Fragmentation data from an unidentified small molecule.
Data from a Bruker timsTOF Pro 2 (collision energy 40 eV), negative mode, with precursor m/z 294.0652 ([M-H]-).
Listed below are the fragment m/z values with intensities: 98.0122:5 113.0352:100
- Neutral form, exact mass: 295.0724
- Formula, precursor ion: C13H13ClN3O3-
- Assign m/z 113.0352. C4H5N2O2-
- Loss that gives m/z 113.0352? C9H8ClNO
- From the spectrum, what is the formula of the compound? C13H14ClN3O3
- Can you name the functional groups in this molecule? amide, imide, urea, benzene ring, aryl chloride
- Structural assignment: CN1CC(=O)N(CCC(=O)Nc2cccc(Cl)c2)C1=O
